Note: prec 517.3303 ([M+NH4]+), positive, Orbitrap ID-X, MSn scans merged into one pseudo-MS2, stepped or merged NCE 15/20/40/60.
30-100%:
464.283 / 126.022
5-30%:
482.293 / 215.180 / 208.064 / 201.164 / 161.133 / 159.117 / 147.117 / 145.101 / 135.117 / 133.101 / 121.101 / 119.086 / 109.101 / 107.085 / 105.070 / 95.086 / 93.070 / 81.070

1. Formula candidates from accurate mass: C26H45NO6S (-0.6 ppm), C26H46Cl2F3N (+1.1 ppm), C30H45NOS2 (+4.4 ppm); 52 CHNOPSFCl formulas within 5 ppm
2. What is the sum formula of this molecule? C26H45NO6S
3. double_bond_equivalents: 5
4. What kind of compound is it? Bile acids, alcohols and derivatives
5. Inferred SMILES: CC(CCC(=O)NCCS(=O)(=O)O)C1CCC2C3C(O)CC4CC(O)CCC4(C)C3CCC12C
